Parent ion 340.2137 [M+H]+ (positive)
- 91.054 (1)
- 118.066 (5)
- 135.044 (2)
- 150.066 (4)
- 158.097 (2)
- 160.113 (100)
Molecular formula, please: C19H25N5O. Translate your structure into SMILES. CN(Cc1ccccc1N1CCCC1)C(=O)C1CCc2nncn2C1. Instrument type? Bruker timsTOF Pro 2. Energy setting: 40 eV. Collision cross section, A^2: 173.8.
